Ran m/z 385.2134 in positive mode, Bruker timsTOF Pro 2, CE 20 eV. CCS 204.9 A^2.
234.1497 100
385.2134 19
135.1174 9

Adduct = [M+H]+
Neutral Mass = 384.2049
Formula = C22H28N2O4
Smiles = COC(=O)c1cccc(NC(=O)CCNC(=O)C23CC4CC(CC(C4)C2)C3)c1
